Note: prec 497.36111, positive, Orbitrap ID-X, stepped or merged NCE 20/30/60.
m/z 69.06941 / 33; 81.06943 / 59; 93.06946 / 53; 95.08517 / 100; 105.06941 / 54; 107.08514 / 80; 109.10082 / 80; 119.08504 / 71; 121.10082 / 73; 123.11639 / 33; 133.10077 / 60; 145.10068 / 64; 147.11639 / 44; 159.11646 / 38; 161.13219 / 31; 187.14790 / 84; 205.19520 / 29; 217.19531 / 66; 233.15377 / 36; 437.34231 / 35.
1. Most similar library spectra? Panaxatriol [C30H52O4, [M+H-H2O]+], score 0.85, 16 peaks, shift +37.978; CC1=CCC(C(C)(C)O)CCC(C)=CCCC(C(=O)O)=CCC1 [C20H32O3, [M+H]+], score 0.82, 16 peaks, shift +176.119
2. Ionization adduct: [M+H-H2O]+
3. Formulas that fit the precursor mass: C25H47FN6O4 (+0.2 ppm), C27H50F4O4 (-0.2 ppm), C32H50O5 (-2.8 ppm), C20H50N8O5S (+3.7 ppm); 41 CHNOPSFCl formulas within 5 ppm
4. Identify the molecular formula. C32H50O5
5. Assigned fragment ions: 187.14790 C14H19+, 109.10082 C8H13+, 95.08517 C7H11+
6. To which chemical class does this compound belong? Lipids and lipid-like molecules > Prenol lipids
7. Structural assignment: CC(=O)OC1CCC2(C)C(CCC3(C)C2C(O)C=C2C4C(C)C(C)CCC4(C)CCC23C)C1(C)C(=O)O
8. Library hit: 3-O-acetyl-11-hydroxy-beta-boswellic acid
9. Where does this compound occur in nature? Boswellia sacra
